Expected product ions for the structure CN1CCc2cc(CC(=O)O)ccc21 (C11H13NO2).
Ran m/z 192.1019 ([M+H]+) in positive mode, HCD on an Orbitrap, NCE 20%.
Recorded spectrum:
132.081:25[C9H10N+] 177.078:252[C10H11NO2+] 192.102:999[C11H14NO2+]
